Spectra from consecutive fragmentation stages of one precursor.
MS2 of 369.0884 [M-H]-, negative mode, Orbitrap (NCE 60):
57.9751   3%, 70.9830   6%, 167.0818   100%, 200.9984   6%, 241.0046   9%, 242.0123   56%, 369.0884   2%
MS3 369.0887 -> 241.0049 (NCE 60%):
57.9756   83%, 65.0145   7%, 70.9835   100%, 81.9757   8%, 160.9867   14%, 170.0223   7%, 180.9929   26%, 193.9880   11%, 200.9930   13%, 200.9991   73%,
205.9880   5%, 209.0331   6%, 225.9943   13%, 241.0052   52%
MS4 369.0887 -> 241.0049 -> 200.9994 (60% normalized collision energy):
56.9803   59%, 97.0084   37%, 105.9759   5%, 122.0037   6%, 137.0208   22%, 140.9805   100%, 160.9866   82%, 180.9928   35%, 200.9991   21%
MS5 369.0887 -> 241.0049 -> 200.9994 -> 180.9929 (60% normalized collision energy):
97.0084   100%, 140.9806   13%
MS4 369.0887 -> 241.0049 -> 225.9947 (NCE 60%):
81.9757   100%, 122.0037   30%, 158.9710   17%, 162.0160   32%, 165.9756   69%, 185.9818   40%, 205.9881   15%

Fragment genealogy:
C17H16F3N2O2S- -(C7H12O2)-> C10H4F3N2S- -(CN2)-> C9H4F3S- -(FH)-> C9H3F2S-
C17H16F3N2O2S- -(C7H12O2)-> C10H4F3N2S- -(HN)-> C10H3F3NS-
So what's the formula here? C17H17F3N2O2S. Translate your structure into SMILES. CC1(C(=O)Nc2nc(-c3cccc(C(F)(F)F)c3)cs2)CCOCC1.
